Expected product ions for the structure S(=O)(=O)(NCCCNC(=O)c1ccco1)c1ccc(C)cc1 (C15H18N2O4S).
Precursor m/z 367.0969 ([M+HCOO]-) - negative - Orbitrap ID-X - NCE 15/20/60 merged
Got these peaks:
mz_values: [41.9980, 67.0182, 106.0655, 155.0162, 170.0272, 196.0426, 321.0912]
intensity_values: [150, 56, 58, 65, 318, 55, 999]
